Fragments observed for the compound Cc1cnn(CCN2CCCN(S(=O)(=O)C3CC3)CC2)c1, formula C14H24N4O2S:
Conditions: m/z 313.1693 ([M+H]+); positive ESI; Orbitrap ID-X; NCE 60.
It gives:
126.115 (100.0) C7H14N2+; 125.107 (74.9) C7H13N2+; 70.065 (73.6) C4H8N+; 58.065 (73.5) C3H8N+
97.088 (53.2) C6H11N+; 111.091 (50.8) C6H11N2+; 231.116 (50.1) C10H19N2O2S+; 82.065 (44.1) C5H8N+
71.073 (41.8) C4H9N+; 69.057 (37.1) C4H7N+; 96.080 (35.6) C6H10N+; 56.049 (34.8) C3H6N+
83.073 (29.4) C5H9N+; 84.080 (28.4) C5H10N+; 72.080 (28.2) C4H10N+; 174.058 (20.8) C7H12NO2S+
